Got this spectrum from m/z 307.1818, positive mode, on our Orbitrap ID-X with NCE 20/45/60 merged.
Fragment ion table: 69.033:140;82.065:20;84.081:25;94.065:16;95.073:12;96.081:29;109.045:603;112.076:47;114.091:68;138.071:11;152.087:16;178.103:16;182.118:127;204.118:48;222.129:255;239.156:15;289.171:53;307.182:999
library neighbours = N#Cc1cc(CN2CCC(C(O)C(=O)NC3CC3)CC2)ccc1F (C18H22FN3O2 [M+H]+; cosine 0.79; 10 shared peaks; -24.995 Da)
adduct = [M+H]+
candidate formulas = C17H23FN2O2 (+0.5 ppm), C18H27O2P (-1.1 ppm), C12H23F5N2O (+4.8 ppm); 10 CHNOPSFCl formulas within 5 ppm
formula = C17H23FN2O2
fragments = 289.171 C17H22FN2O+, 222.129 C13H17FNO+, 204.118 C13H15FN+, 182.118 C10H16NO2+, 114.091 C6H12NO+, 112.076 C6H10NO+, 109.045 C7H6F+, 69.033 C4H5O+
smiles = C1(CO)CCN(Cc2cccc(F)c2)CC1NC(=O)C1CC1
